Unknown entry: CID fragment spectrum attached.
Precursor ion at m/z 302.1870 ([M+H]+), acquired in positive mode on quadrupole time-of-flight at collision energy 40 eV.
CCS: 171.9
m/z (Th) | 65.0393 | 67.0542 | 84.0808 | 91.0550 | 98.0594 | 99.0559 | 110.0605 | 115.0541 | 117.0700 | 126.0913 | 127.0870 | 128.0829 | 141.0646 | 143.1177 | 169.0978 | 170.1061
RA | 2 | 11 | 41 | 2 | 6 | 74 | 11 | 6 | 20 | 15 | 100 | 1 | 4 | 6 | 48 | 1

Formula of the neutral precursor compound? C17H23N3O2. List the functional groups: amide, urea, benzene ring, piperidine. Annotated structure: C1(NC(C)=O)CCN(C(=O)NC2CC2c2ccccc2)CC1. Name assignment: 4-acetamido-N-(2-phenylcyclopropyl)piperidine-1-carboxamide.
